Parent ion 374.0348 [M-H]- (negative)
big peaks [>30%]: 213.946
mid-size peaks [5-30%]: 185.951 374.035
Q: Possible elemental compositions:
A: C10H19ClN3O6PS (0.0 ppm), C14H15Cl2F4NO2 (+1.3 ppm), C19H15Cl2NO3 (-2.2 ppm), C17H14Cl2F3NO (+4.3 ppm); 77 CHNOPSFCl formulas within 5 ppm
Q: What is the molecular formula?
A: C19H15Cl2NO3
Q: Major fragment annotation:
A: 213.946 C8H2Cl2NO2-; 185.951 C7H2Cl2NO-
Q: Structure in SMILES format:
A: c1(C2CC2)ccc(C(=O)CC2(O)C(=O)Nc3c(Cl)ccc(Cl)c32)cc1
Q: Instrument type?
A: Orbitrap ID-X
Q: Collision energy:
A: NCE 15/20/60 merged
